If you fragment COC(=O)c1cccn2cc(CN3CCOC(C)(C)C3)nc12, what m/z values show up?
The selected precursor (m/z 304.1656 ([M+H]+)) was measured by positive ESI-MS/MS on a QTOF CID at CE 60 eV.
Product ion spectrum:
tall (over 30%)	92.050 [C6H6N+],103.030,104.050,117.045 [C7H5N2+],131.024 [C7H3N2O+],131.061 [C8H7N2+],145.040 [C8H5N2O+],163.050 [C8H7N2O2+],189.066 [C10H9N2O2+]
medium (5 to 30%)	77.039,78.034 [C5H4N+],90.034,98.097 [C6H12N+],105.047,128.107 [C7H14NO+],130.053 [C8H6N2+]
Ion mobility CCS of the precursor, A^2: 172.3
